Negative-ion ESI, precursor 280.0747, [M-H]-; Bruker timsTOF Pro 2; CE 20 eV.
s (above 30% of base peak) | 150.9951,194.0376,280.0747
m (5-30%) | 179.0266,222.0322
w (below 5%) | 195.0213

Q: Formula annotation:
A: C14H16ClNO3
Q: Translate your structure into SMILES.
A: CC(NC(=O)C(C)(C)O)c1cc2cc(Cl)ccc2o1
